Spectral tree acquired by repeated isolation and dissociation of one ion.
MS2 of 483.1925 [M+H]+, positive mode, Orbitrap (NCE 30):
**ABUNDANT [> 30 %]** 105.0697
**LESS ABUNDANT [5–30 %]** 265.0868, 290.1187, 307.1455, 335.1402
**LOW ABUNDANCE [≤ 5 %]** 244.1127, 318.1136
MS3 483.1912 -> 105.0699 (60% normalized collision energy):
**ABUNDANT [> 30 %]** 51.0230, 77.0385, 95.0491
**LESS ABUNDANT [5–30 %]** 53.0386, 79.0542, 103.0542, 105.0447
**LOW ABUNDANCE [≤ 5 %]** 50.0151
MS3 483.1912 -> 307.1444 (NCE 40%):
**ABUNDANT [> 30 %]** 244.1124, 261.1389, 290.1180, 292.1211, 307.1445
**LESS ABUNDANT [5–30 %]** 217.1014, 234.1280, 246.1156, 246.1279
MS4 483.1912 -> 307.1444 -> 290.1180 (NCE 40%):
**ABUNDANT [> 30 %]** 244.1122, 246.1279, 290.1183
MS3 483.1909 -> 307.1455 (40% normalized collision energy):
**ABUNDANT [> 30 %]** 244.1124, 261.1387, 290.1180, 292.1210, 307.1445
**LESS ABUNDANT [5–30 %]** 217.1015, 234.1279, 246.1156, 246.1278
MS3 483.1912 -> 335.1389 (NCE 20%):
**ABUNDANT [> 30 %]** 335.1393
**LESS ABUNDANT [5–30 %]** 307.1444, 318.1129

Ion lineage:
C29H27N2O5+ -(C21H18N2O5)-> C8H9+
C29H27N2O5+ -(C10H8O3)-> C19H19N2O2+ -(H3N)-> C19H16NO2+
C29H27N2O5+ -(C9H8O2)-> C20H19N2O3+
formula: C29H26N2O5
smiles: Cc1noc(-c2ccc(-c3ccc(C4(C(=O)O)CC4)cc3)cc2)c1NC(=O)OC(C)c1ccccc1
